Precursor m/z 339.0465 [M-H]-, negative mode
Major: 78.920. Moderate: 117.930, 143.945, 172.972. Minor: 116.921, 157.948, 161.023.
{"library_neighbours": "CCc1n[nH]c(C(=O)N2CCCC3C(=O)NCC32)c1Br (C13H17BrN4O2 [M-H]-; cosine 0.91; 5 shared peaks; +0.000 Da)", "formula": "C13H17BrN4O2", "fragments": "172.972 C5H6BrN2-; 143.945 C4H3BrN-; 78.920 Br-", "smiles": "CCc1n[nH]c(C(=O)N2CCN(C3CC3)C(=O)C2)c1Br", "instrument": "Bruker timsTOF Pro 2", "collision_energy": "60 eV", "ccs": "173.9"}
